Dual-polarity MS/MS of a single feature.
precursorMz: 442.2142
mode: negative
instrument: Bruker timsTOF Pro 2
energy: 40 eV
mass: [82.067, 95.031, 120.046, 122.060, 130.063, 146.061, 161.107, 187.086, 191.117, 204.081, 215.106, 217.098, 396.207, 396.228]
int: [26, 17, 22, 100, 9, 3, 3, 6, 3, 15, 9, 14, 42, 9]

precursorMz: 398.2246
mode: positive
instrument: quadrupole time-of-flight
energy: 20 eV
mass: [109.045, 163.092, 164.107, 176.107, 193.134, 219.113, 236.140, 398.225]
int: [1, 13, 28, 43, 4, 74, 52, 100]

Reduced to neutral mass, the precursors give 397.2160 from 442.2142 as [M+HCOO]-; 397.2173 from 398.2246 as [M+H]+.
FORMULA: C23H28FN3O2
FRAGMENTS: from the [M+H]+ precursor, 236.140 C12H18N3O2+, 219.113 C12H15N2O2+, 176.107 C11H14NO+, 164.107 C10H14NO+, 163.092 C11H12F+
SMILES: O=C(NCc1ccccc1N1CCOCC1)NC1(c2ccc(F)cc2)CCCC1
